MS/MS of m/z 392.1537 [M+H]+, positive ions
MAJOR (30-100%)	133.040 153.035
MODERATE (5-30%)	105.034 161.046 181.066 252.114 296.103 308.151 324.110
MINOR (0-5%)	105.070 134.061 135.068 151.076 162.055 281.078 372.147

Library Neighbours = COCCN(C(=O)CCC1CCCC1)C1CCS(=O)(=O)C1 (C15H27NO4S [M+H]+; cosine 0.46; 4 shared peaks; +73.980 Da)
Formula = C18H19F2N5O3
Fragments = 324.110 C16H14N5O3+, 308.151 C17H18N5O+, 181.066 C10H10FO2+, 161.046 C7H5N4O+, 105.034 C7H5O+
Smiles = CCOc1cc(CN(C)C(=O)c2cnc3c(c2)nnn3C)ccc1OC(F)F
Name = N-{[4-(difluoromethoxy)-3-ethoxyphenyl]methyl}-N,3-dimethyl-3H-[1,2,3]triazolo[4,5-b]pyridine-6-carboxamide
Instrument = Bruker timsTOF Pro 2
Collision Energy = 40 eV
Ccs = 179.5
